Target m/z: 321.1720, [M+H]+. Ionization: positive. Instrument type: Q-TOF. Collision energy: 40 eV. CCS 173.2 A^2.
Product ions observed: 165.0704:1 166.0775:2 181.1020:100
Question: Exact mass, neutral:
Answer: 320.1637
Question: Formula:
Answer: C19H20N4O
Question: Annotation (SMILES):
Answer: Cc1cccc(-c2ccc(CNC(=O)CCn3cncn3)cc2)c1
